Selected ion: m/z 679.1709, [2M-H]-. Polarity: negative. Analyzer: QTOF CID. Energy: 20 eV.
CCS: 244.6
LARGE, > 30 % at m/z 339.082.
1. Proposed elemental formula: C15H17FN2O4S
